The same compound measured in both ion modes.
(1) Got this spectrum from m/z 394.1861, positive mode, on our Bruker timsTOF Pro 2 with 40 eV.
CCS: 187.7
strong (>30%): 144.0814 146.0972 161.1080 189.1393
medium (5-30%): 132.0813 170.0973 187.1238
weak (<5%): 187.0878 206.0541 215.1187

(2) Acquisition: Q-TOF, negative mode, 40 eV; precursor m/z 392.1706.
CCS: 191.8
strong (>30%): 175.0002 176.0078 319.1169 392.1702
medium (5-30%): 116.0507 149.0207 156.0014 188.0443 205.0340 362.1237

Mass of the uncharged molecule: 393.1788 from 394.1861 as [M+H]+; 393.1779 from 392.1706 as [M-H]-.
- Based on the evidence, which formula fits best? C19H22F3N5O
- Major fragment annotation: from the [M-H]- precursor, 362.1237 C17H15F3N5O-, 319.1169 C16H14F3N4-, 205.0340 C6H4F3N4O-, 176.0078 C5HF3N3O-, 116.0507 C8H6N-
- Give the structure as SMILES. CCn1ncc(NC(=O)N2CCCN3c4ccccc4CC3C2)c1C(F)(F)F
